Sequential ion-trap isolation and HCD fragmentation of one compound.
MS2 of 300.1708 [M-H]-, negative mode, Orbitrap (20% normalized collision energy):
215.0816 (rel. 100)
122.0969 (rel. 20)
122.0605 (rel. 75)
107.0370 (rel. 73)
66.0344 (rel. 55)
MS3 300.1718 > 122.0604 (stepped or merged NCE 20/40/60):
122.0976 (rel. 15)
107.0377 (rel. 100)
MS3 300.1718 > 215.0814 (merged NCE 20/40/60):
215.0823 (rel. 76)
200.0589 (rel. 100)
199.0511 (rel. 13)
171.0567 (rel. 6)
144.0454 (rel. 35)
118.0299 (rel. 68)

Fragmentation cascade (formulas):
C17H22N3O2- -(C10H14N2O)-> C7H8NO-
C17H22N3O2- -(C5H11N)-> C12H11N2O2-
1. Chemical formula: C17H23N3O2
2. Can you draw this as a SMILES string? C(#CCNC(=O)Nc1ccc(OC)cc1)CN1CCCCC1
